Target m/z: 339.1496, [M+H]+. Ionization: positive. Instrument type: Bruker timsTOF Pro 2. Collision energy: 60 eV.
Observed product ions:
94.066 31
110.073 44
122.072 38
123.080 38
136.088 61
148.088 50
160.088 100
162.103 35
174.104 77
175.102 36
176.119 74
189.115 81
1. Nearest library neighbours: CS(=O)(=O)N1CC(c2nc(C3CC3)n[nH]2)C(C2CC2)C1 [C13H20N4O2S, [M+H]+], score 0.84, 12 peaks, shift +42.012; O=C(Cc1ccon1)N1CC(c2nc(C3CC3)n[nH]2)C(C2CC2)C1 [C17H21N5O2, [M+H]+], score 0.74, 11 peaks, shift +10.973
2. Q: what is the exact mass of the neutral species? 338.1413
3. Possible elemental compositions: C15H22N4O3S (+3.1 ppm), C13H24F2N4S2 (+3.8 ppm), C14H24ClFN2O4 (+4.3 ppm), C18H18F4N2 (+5.1 ppm); 51 CHNOPSFCl formulas within 10 ppm
4. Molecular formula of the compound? C15H22N4O3S
5. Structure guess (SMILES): O=S(=O)(C1COC1)N1CC(c2nc(C3CC3)n[nH]2)C(C2CC2)C1
